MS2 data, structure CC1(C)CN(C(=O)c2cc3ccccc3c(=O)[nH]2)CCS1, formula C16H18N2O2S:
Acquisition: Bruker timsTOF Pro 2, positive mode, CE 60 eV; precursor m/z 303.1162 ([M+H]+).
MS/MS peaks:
89.039 (100), 117.034 (13), 144.045 (52, C9H6NO+)
